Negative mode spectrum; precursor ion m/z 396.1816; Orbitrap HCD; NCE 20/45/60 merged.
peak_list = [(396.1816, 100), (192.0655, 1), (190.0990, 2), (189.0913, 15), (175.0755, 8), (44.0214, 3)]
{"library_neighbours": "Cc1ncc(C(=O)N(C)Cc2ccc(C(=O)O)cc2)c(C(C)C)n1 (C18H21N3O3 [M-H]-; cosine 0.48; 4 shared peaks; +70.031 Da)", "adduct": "[M-H]-", "neutral_mass": "397.1889", "candidate_formulas": "C23H27NO5 (-0.1 ppm), C21H29F2NO2S (+0.4 ppm), C16H24F5N5O (-3.1 ppm), C16H29F6NOS (+3.7 ppm), C14H26F3N7OS (+4.3 ppm); 35 CHNOPSFCl formulas within 5 ppm", "formula": "C23H27NO5", "precursor_ion": "C23H26NO5-", "smiles": "CCOC(=O)c1ccc(NC(=O)C2(c3ccc(OC)c(OC)c3)CCCC2)cc1", "name": "ethyl 4-({[1-(3,4-dimethoxyphenyl)cyclopentyl]carbonyl}amino)benzoate"}
